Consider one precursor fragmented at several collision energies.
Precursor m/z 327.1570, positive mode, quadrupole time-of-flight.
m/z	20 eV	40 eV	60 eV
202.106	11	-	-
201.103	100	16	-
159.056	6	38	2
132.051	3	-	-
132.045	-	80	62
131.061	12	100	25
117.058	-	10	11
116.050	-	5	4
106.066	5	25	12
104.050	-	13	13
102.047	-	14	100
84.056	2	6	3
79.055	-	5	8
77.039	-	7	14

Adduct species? [M+H]+. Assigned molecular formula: C16H18N6O2. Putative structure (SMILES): CCCc1nc(C(NC(=O)Nc2cn[nH]c2)c2ccccc2)no1.
